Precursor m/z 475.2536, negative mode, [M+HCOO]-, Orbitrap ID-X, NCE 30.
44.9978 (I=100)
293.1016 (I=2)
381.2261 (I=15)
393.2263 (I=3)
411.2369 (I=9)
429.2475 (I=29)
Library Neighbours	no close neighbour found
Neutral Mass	430.2567
Formula	C22H38O8
Precursor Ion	C23H39O10-
Fragments	429.2475 C22H37O8-; 381.2261 C21H33O6-; 44.9978 CHO2-
Neutral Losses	CH2O2 (formic acid from the adduct) to 429.2475
Class	Carbohydrates and carbohydrate conjugates
Smiles	COC1OC(OC)C(O)(CCC2(C)C(C)CCC3(C)C2CC(O)C(O)C32CO2)C1O
